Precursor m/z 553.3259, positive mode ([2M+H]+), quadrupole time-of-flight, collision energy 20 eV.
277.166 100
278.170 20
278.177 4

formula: C14H20N4O2
fragments: 277.166 C14H21N4O2+
